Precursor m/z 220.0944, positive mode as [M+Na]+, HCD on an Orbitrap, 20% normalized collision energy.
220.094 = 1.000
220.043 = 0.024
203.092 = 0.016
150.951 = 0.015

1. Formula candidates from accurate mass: C10H15NO3 (-0.1 ppm), C8H17F2NS (+1.0 ppm), C5H16ClN5O (+4.3 ppm)
2. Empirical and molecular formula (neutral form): C10H15NO3
